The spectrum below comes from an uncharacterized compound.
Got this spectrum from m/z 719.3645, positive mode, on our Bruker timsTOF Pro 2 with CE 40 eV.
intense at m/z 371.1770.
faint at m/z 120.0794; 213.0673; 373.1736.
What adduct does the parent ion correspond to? [2M+Na]+
What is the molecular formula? C19H28N2O2S
Which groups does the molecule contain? sulfonamide; benzene ring; piperidine
Output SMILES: C1CCC(C)CN1S(=O)(=O)N1CC2CCCCC21c1ccccc1
Annotated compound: 7-[(3-methylpiperidin-1-yl)sulfonyl]-6-phenyl-7-azabicyclo[4.2.0]octane
